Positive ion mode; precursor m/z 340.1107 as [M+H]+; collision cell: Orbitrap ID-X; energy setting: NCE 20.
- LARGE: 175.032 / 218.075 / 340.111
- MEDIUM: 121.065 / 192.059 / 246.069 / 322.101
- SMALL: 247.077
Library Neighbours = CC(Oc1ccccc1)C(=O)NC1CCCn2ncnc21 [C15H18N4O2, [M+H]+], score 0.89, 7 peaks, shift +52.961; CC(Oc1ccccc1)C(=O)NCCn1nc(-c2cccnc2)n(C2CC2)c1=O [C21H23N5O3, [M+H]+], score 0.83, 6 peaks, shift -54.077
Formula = C18H17N3O2S
Rdbe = 12
Groups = amide, benzene ring, thiophene
Smiles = CC(Oc1ccccc1)C(=O)NCc1nccnc1-c1ccsc1
